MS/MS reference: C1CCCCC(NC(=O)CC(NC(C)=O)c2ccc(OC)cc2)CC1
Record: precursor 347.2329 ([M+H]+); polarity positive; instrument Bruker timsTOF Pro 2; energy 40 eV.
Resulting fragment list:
strong (>30%): 135.081
medium (5-30%): 69.070 105.070 126.128 111.117 120.058 161.060
weak (<5%): 121.064 103.055 79.054 178.087
Ion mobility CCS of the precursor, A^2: 195.2
